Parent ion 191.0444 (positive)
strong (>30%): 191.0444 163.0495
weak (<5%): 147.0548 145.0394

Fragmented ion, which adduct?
[M+H]+
What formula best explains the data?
C9H6N2O3
What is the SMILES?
O=C(O)c1ccc2c(=O)[nH]ccc2n1
Which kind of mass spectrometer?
Orbitrap ID-X
Which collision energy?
NCE 20
